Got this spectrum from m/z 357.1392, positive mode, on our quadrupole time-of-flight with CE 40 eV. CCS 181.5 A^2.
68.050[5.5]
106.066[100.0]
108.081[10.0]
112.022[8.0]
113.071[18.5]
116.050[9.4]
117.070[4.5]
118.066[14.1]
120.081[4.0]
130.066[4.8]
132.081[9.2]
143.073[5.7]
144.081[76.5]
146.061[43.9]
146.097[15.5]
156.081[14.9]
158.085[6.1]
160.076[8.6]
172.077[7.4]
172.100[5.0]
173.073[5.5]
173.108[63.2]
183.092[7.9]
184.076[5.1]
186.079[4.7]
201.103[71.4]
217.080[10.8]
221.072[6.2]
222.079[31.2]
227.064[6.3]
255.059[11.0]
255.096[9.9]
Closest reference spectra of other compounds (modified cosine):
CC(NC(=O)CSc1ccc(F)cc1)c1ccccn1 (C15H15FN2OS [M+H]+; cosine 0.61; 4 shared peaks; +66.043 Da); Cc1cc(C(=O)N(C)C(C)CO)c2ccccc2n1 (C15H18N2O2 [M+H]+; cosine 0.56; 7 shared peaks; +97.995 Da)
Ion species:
[M+H]+
Provide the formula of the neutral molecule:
C18H20N4O2S
Loss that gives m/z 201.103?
C6H8N2OS
Give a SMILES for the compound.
C1CC1(NCC(=O)Nc1cccc(CSc2ccccn2)c1)C(N)=O
